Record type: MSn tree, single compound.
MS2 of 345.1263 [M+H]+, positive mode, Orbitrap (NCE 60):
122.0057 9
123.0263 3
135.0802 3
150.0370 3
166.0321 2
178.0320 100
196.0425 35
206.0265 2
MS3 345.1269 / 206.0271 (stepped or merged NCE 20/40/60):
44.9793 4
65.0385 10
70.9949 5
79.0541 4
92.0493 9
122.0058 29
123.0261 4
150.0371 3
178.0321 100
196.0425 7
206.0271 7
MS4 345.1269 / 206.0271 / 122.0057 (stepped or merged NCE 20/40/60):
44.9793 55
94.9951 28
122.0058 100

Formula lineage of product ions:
C18H21N2O3S+, minus C8H13NO gives C10H8NO2S+, minus C4H4O2 gives C6H4NS+
{"formula": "C18H20N2O3S", "smiles": "Cc1cc(C)cc(OCC(=O)Nc2sc3c(c2C(N)=O)CCC3)c1"}
